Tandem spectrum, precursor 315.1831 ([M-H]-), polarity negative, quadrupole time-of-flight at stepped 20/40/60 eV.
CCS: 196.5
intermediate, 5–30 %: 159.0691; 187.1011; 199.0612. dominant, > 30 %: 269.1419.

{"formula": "C17H24N4O2", "smiles": "CCOC1CC(O)(CNc2nccn3nc(C4CCC4)cc23)C1"}
